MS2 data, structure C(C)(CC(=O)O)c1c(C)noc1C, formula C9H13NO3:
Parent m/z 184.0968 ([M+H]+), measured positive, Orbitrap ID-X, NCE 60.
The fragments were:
43.0177:999[C2H3O+] 42.0337:307 82.0647:241[C5H8N+] 81.0569:194[C5H7N+] 79.0538:167 95.0488:125[C6H7O+] 80.0491:108[C5H6N+] 55.0540:93[C4H7+]
